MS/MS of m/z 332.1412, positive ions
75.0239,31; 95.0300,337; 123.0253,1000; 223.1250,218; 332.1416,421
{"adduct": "[M+H]+", "candidate_formulas": "C17H18FN3O3 (+2.1 ppm), C12H18F5N3O2 (+6.1 ppm), C12H24F2NO5P (-6.3 ppm), C12H27ClNO5P (+7.2 ppm); 54 CHNOPSFCl formulas within 10 ppm", "formula": "C17H18FN3O3", "fragments": "223.1250 C12H16FN2O+, 123.0253 C7H4FO+, 95.0300 C6H4F+", "smiles": "N1(C(=O)c2ccc(F)cc2)CCCN(C(=O)Cc2ccon2)CC1", "instrument": "Bruker timsTOF Pro 2", "collision_energy": "20/40/60 eV combined", "ccs": "168.9"}
